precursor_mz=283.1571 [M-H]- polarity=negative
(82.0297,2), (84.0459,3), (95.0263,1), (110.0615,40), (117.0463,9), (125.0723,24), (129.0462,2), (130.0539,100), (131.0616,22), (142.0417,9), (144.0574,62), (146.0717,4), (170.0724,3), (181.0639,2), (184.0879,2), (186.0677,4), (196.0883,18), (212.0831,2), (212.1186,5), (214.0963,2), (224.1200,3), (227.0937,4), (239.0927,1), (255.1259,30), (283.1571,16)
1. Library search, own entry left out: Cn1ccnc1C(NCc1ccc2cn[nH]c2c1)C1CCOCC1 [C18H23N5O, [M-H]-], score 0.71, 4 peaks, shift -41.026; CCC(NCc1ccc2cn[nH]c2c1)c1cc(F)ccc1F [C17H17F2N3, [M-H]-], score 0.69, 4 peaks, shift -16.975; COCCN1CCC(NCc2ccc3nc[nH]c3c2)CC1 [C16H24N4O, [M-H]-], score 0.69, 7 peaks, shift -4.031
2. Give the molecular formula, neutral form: C16H20N4O
3. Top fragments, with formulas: 144.0574 C8H6N3-; 130.0539 C8H6N2-; 110.0615 C6H8NO-
4. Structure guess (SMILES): O=C1CCC(NCc2ccc3cn[nH]c3c2)C2(CCC2)N1
5. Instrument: Bruker timsTOF Pro 2
6. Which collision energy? 40 eV
7. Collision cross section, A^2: 172.2
